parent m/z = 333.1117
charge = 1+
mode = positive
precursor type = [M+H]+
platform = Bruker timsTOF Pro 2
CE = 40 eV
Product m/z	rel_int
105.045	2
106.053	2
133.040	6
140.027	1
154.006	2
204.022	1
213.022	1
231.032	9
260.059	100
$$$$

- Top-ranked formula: C16H17ClN4O2
- Connectivity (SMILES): O=C(Nc1cccc(Cl)c1)c1ccc(NCC(=O)NCC)nc1
- Name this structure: N-(3-chlorophenyl)-6-{[(ethylcarbamoyl)methyl]amino}pyridine-3-carboxamide
